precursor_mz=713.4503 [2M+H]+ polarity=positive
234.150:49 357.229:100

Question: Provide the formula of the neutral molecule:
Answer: C20H28N4O2
Question: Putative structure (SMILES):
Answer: Cn1c(CN2CC(COc3ccccc3)OC(C)(C)C2)nnc1C1CC1
Question: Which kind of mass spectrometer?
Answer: Bruker timsTOF Pro 2
Question: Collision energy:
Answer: stepped 20/40/60 eV
Question: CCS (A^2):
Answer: 259.1
